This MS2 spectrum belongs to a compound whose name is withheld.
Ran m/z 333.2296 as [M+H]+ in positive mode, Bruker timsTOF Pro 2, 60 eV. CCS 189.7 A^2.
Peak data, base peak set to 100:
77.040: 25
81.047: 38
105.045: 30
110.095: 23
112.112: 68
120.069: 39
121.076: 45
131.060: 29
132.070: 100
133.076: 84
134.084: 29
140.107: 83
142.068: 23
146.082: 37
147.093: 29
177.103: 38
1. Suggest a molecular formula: C18H28N4O2
2. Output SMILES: CC1CC(C(=O)NCc2ccnc(N3CCOCC3)c2)CCN1C
